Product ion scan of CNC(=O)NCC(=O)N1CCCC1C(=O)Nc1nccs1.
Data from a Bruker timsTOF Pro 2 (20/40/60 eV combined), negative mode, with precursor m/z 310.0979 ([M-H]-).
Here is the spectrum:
196.055	100	C8H10N3OS-
253.077	50	C10H13N4O2S-
153.067	50	C7H9N2O2-
138.068	31	C6H8N3O-
99.002	18	C3H3N2S-
279.056	11	C11H11N4O3S-
210.088	8	C9H12N3O3-
310.098	7	C12H16N5O3S-
162.068	5
179.046	4	C8H7N2O3-
97.995	3	C3H2N2S-
Collision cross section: 168.6
